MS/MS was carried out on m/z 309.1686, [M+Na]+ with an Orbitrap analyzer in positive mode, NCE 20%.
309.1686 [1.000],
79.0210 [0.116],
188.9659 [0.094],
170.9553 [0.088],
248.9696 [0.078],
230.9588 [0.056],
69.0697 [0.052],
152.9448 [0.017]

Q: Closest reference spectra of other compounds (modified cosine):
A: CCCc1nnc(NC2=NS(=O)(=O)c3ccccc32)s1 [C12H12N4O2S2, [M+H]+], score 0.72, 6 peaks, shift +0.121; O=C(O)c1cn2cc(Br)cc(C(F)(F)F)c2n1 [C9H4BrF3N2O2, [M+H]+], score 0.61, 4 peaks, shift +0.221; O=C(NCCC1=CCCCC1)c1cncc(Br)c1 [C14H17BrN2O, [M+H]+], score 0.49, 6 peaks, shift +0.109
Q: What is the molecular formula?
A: C16H22N4O
Q: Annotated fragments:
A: 69.0697 C5H9+
Q: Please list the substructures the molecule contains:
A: amide; benzene ring
Q: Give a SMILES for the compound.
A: CCC(C)(C)c1ccc(C(=O)Nc2nc(C)n(C)n2)cc1
Q: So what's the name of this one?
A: N-(1,5-dimethyl-1H-1,2,4-triazol-3-yl)-4-(2-methylbutan-2-yl)benzamide
